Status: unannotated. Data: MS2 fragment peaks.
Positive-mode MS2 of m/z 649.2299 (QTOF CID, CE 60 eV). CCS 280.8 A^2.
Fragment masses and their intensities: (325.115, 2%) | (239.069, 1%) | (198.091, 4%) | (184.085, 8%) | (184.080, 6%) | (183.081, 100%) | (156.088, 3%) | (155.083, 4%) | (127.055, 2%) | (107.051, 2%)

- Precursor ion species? [2M+H]+
- Which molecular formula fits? C18H16N2O4
- Proposed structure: Cn1oc(C(=O)NCc2ccc(Oc3ccccc3)cc2)cc1=O
